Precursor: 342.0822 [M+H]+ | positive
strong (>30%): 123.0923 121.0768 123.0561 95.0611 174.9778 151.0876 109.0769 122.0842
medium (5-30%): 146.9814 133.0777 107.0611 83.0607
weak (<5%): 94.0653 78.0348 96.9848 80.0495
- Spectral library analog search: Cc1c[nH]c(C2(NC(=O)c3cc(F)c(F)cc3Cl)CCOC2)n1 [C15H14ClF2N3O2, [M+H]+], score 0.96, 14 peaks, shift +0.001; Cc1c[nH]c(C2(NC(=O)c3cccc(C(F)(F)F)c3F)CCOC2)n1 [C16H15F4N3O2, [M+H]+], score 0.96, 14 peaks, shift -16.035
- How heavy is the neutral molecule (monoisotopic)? 341.0743
- Identify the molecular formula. C15H14ClF2N3O2
- SMILES: Cc1c[nH]c(C2(NC(=O)c3cc(F)c(Cl)cc3F)CCOC2)n1
- Which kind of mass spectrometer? Bruker timsTOF Pro 2
- Which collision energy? 60 eV
- CCS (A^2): 175.9
